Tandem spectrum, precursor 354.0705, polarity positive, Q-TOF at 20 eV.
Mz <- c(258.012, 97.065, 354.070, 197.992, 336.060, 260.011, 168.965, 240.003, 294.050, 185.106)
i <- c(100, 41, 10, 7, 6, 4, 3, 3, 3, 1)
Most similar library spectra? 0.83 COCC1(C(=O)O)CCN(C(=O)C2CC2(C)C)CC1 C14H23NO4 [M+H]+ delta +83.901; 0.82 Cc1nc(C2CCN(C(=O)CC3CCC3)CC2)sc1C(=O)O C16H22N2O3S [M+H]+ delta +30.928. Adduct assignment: [M+H]+. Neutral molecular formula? C16H20BrNO3. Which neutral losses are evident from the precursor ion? H2O (water) to 336.060. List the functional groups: carboxylic acid, amide, benzene ring, aryl bromide. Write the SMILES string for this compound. CC1(C)CC1C(=O)N(CCC(=O)O)Cc1cccc(Br)c1.
